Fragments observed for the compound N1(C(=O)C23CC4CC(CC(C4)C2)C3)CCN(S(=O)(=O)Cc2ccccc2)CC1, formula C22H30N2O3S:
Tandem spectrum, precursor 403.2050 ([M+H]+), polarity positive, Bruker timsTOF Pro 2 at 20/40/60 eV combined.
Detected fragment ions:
S, 30-100%: 135.117 [C10H15+]
M, 5-30%: 91.054 [C7H7+]	375.210 [C21H31N2O2S+]	403.205 [C22H31N2O3S+]
W, 0-5%: 79.054 [C6H7+]	93.070 [C7H9+]	107.086 [C8H11+]	239.085 [C11H15N2O2S+]
CCS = 195.8
